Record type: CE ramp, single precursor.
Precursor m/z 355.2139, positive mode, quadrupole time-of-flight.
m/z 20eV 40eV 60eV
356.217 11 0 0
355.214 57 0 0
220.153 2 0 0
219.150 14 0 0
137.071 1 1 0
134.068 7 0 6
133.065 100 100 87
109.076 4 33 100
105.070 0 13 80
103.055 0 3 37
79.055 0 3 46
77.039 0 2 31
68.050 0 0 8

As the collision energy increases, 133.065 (C9H9O+) gives way to 109.076 (C6H9N2+) as the dominant ion.
adduct: [M+H]+
formula: C20H26N4O2
smiles: CCc1ccc(C(=O)N2CCN(C(=O)Cc3c(C)n[nH]c3C)CC2)cc1
